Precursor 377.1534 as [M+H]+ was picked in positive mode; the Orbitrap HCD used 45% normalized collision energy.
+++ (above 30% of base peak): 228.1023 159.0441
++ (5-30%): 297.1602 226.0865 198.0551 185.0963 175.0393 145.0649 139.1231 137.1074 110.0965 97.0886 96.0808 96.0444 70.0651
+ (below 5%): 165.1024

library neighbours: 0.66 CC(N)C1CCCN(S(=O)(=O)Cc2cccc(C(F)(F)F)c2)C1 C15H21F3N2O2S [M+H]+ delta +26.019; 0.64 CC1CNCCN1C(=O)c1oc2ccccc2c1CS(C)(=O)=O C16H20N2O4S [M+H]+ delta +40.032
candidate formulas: C11H26ClFN6O3S (+0.4 ppm), C13H23F3N2O7 (+1.0 ppm), C19H24N2O4S (+1.2 ppm); 55 CHNOPSFCl formulas within 5 ppm
formula: C19H24N2O4S
diagnostic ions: 70.0651 = pyrrolinium (proline/pyrrolidine immonium)
name: 1'-[3-(methanesulfonylmethyl)-1-benzofuran-2-carbonyl]-1,3'-bipyrrolidine
smiles: CS(=O)(=O)Cc1c(C(=O)N2CCC(N3CCCC3)C2)oc2ccccc12
